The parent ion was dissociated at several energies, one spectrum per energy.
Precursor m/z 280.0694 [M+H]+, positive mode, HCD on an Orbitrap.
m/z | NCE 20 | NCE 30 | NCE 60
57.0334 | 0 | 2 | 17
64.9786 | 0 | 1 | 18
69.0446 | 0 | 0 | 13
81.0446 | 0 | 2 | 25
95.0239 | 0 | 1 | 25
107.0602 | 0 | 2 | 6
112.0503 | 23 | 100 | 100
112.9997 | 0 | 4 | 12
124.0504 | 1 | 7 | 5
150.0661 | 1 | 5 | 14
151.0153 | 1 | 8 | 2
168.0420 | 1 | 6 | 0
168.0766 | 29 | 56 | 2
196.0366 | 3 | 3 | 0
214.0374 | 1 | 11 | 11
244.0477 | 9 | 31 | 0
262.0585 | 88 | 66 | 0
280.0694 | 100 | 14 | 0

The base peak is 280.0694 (C8H15N3O6P+) when the collision energy is low and 112.0503 (C4H6N3O+) when it is high.
FRAGMENTS	262.0585 C8H13N3O5P+, 244.0477 C8H11N3O4P+, 214.0374 C7H9N3O3P+, 168.0766 C7H10N3O2+, 150.0661 C7H8N3O+, 112.9997 CH6O4P+, 112.0503 C4H6N3O+, 95.0239 C4H3N2O+
FORMULA	C8H14N3O6P
CLASS	Diazines / Pyrimidines and pyrimidine derivatives
SMILES	Nc1ccn(CC(CO)OCP(=O)(O)O)c(=O)n1
NAME	Cidofovir
